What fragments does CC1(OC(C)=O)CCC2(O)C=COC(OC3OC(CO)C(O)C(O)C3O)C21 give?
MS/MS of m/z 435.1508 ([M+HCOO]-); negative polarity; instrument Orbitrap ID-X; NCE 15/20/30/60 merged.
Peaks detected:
{"mass_to_charge": [44.9978,59.0134,89.0238,123.0449,149.0601,179.0552,389.1443,435.1501], "ab": [1.00,0.15,0.03,0.04,0.02,0.07,0.03,0.07], "ion": ["CHO2-","C2H3O2-","C3H5O3-","C7H7O2-","C9H9O2-","C6H11O6-","C17H25O10-",""]}
